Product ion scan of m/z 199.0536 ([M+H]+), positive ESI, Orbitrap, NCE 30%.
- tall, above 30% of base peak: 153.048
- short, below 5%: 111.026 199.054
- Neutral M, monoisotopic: 198.0463
- What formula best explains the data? C8H10N2O2S
- Formula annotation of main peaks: 153.048 C7H9N2S+
- Compound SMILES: Nc1nc2c(s1)CCCC2C(=O)O
